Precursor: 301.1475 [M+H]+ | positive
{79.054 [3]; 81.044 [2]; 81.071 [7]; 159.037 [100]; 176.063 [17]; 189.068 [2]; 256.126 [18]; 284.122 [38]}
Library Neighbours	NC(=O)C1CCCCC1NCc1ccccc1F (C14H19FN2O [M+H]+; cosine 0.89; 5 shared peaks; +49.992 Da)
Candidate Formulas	C13H18F2N4O2 (+1.5 ppm), C12H25FO5S (-1.5 ppm), C17H26Cl2 (-3.1 ppm), C13H27ClFO2P (-6.3 ppm), C10H22F2N4O2S (-9.8 ppm); 29 CHNOPSFCl formulas within 10 ppm
Formula	C13H18F2N4O2
Fragments	284.122 C13H16F2N3O2+; 256.126 C12H16F2N3O+; 176.063 C6H8F2N3O+; 159.037 C6H5F2N2O+; 81.071 C6H9+
Neutral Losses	H3N (ammonia) to 284.122, CH3NO (formamide (or NH3 + CO)) to 256.126
Smiles	Cn1nc(C(=O)NCC2(C(N)=O)CCCC2)cc1C(F)F
Name	N-[(1-carbamoylcyclopentyl)methyl]-5-(difluoromethyl)-1-methyl-1H-pyrazole-3-carboxamide
Instrument	Bruker timsTOF Pro 2
Collision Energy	stepped 20/40/60 eV
Ccs	236.0
